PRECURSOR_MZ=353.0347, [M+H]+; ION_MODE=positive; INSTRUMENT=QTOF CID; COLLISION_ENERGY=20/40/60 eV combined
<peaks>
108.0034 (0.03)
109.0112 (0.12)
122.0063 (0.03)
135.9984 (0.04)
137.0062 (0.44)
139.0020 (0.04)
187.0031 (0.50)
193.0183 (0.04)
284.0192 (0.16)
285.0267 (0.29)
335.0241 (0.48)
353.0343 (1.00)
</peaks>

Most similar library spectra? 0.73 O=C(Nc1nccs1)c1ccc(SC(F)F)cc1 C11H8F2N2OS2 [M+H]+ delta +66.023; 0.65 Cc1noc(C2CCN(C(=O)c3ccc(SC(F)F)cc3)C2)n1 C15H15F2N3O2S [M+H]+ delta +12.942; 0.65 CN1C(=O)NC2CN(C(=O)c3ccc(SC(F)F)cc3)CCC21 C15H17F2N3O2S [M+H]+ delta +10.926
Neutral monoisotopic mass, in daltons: 352.0264
Which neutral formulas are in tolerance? C14H10F2N4OS2 (+2.9 ppm), C9H10F6N4S2 (+6.6 ppm), C14H18Cl2O4S (-8.1 ppm), C9H15Cl2FN2O7 (+9.6 ppm); 146 CHNOPSFCl formulas within 10 ppm
Based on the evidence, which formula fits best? C14H10F2N4OS2
Losses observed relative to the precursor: H2O (water) to 335.0241
functional_groups: amide, thioether, benzene ring, thiophene
Please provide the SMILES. O=C(Nc1nnc(-c2cccs2)[nH]1)c1ccc(SC(F)F)cc1
Any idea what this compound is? 4-[(difluoromethyl)sulfanyl]-N-[5-(thiophen-2-yl)-4H-1,2,4-triazol-3-yl]benzamide
